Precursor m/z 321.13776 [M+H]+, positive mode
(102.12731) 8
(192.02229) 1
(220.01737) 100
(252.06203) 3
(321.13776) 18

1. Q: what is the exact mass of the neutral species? 320.1307
2. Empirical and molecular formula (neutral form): C15H20N4O2S
3. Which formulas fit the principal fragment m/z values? 220.01737 C9H6N3O2S+, 102.12731 C6H16N+
4. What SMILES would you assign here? CC(C)N(C(=O)CSc1nc(=O)n2ccccc2n1)C(C)C
5. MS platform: Orbitrap ID-X
6. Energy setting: NCE 15%
